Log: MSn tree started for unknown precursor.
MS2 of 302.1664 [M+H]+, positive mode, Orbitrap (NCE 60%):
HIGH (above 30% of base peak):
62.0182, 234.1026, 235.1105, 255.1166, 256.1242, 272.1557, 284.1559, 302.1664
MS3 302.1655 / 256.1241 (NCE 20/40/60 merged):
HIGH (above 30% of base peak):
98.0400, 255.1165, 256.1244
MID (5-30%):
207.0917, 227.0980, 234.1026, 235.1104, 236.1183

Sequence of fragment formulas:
C17H21FN3O+, minus C2H6O gives C15H15FN3+
1. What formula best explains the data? C17H20FN3O
2. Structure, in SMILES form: Cc1ccc(C)c(Nc2ncnc(C3CCOCC3)c2F)c1
